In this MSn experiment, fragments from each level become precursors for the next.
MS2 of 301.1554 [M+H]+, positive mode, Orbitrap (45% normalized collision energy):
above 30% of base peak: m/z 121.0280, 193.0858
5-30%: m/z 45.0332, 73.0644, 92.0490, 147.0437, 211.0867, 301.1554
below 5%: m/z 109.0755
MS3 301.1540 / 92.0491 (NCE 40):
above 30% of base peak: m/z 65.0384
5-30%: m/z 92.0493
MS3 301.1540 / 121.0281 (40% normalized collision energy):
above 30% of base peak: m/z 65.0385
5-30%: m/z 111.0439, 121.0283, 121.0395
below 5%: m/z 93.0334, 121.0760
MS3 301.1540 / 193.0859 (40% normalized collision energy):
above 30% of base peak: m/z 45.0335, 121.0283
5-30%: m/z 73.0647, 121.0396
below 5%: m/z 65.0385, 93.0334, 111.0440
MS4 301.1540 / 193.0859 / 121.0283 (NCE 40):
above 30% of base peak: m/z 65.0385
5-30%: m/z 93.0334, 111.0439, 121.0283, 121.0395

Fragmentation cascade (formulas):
C17H21N2O3+, minus C11H15NO3 gives C6H6N+
C17H21N2O3+, minus C10H16N2O gives C7H5O2+
C17H21N2O3+, minus C6H8N2 gives C11H13O3+, minus C4H8O gives C7H5O2+
Elemental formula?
C17H20N2O3
Structure, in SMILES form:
CCOCCOc1ccc(C(=O)NCc2cccnc2)cc1
